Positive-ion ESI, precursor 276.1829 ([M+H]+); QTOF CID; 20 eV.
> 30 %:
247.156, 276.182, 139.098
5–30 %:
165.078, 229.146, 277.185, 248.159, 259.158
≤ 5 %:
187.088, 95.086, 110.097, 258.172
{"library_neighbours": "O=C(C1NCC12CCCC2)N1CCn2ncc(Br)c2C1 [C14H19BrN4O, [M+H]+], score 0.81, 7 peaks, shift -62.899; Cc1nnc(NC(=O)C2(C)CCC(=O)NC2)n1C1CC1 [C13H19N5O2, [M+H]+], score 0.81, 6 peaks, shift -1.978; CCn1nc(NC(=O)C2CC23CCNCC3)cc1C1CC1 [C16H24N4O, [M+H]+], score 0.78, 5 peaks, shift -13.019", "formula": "C14H21N5O", "precursor_ion": "C14H22N5O+", "groups": "amide; secondary amine; pyrazole", "smiles": "O=C(Nc1cc2n(n1)CCNC2)C1NCC12CCCC2"}
